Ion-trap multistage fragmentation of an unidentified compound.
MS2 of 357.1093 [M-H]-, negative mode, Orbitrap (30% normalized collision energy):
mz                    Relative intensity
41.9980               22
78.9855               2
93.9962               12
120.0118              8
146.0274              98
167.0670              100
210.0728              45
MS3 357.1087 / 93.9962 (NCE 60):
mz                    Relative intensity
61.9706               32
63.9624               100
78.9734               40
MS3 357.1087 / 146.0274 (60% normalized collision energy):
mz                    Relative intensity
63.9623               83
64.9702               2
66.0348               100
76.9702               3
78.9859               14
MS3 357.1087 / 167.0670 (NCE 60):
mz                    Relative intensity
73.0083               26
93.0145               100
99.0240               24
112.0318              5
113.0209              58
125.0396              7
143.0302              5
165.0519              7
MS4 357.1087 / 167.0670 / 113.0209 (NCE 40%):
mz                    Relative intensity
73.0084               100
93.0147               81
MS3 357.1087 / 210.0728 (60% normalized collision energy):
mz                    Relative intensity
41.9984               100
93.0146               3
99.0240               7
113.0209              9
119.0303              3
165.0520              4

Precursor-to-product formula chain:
C16H19F2N2O3S-, minus C15H15F2NO gives CH4NO2S-
C16H19F2N2O3S-, minus C11H11F2NO gives C5H8NO2S-
C16H19F2N2O3S-, minus C6H10N2O3S gives C10H9F2-, minus C4H6 gives C6H3F2-
Question: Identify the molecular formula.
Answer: C16H20F2N2O3S
Question: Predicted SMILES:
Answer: CC1(c2ccc(F)c(F)c2)CC1C(=O)NC1CC(NS(C)(=O)=O)C1
